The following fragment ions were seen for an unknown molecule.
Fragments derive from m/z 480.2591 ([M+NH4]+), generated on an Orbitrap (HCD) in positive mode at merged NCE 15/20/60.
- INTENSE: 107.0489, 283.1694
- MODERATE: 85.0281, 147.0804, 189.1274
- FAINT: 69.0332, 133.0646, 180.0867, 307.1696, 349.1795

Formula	C25H34O8
Name	(2r,3r,4s,5s,6r)-2-[1,7-bis(4-hydroxyphenyl)heptan-3-yloxy]-6-(hydroxymethyl)oxane-3,4,5-triol
Smiles	OCC1OC(OC(CCCCc2ccc(O)cc2)CCc2ccc(O)cc2)C(O)C(O)C1O
